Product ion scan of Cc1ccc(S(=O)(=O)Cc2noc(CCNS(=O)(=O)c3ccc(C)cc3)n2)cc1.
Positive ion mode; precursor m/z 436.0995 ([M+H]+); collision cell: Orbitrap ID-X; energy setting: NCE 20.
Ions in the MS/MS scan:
<peaks>
(119.060,0.07)
(139.021,0.15) = C7H7OS+
(147.091,0.11)
(148.112,0.10)
(155.016,0.48) = C7H7O2S+
(184.042,0.07) = C8H10NO2S+
(211.054,0.03) = C9H11N2O2S+
(253.064,0.70) = C11H13N2O3S+
(265.064,0.46) = C12H13N2O3S+
(280.075,0.05) = C12H14N3O3S+
(344.036,0.08) = C12H14N3O5S2+
(370.121,0.09)
(372.136,0.04)
(418.089,0.11) = C19H20N3O4S2+
(436.099,1.00) = C19H22N3O5S2+
</peaks>
